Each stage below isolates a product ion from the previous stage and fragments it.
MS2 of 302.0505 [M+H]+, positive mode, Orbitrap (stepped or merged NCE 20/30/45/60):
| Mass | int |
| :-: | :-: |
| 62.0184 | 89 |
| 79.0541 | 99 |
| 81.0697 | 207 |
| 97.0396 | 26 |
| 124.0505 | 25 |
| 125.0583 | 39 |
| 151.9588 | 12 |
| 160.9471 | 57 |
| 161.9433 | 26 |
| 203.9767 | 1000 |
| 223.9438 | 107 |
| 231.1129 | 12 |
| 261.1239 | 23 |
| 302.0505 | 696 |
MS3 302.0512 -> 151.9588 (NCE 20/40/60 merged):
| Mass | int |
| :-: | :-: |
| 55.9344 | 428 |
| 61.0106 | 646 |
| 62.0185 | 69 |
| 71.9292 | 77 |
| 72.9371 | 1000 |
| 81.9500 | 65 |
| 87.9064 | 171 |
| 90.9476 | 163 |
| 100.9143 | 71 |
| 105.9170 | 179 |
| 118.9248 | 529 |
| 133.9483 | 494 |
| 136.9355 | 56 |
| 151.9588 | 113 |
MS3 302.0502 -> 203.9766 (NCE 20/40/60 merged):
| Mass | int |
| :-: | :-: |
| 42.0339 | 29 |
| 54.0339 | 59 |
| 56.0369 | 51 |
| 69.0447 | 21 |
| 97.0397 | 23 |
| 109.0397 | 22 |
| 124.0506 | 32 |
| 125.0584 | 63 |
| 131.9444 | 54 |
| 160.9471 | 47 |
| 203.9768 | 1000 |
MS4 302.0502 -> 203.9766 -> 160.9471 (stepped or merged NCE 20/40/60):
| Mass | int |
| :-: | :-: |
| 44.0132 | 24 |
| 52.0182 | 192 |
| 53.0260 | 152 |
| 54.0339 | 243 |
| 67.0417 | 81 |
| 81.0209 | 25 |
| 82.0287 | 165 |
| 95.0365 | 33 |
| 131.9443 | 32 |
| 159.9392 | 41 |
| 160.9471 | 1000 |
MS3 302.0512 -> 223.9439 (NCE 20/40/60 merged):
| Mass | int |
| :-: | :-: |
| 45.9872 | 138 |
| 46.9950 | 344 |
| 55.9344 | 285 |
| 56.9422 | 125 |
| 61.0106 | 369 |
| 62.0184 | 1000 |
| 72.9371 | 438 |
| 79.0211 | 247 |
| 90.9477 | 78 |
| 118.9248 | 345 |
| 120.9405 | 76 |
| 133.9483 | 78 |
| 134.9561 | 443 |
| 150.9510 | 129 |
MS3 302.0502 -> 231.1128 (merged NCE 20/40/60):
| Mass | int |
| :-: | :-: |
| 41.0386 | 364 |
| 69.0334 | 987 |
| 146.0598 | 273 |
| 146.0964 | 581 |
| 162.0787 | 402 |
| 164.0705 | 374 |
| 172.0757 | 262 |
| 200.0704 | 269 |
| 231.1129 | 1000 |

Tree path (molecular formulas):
C11H17BrN3O2+ -(C6H10O)-> C5H7BrN3O+ -(CH3N2)-> C4H4BrNO+
1. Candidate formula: C11H16BrN3O2
2. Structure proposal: Cn1ncc(NC2CCC(O)CC2)c(Br)c1=O
